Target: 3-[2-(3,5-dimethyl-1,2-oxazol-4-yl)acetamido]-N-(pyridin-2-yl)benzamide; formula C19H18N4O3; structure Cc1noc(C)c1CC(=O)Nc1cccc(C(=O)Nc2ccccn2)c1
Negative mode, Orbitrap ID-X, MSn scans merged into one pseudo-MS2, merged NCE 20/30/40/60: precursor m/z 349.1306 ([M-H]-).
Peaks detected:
238.0620 -> 100; 349.1301 -> 98; 41.9983 -> 55; 212.0828 -> 46; 110.0609 -> 40; 92.0505 -> 17; 136.0402 -> 10; 69.0341 -> 9; 303.0909 -> 9; 68.0504 -> 8; 119.0250 -> 7; 40.0191 -> 7
